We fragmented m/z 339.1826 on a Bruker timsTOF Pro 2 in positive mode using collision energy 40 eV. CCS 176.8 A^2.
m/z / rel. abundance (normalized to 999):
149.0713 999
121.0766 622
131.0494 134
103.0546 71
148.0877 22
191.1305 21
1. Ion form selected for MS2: [M+H]+
2. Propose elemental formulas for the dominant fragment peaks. 149.0713 C8H9N2O+; 131.0494 C9H7O+; 121.0766 C7H9N2+; 103.0546 C8H7+
3. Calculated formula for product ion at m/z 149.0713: C8H9N2O+
4. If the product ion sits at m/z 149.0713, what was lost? C11H14N2O
5. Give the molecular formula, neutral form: C19H22N4O2
6. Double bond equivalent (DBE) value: 11
7. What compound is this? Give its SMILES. c1cc(CCC(=O)N2CCNC(=O)CC2c2ccccc2)nc(C)n1
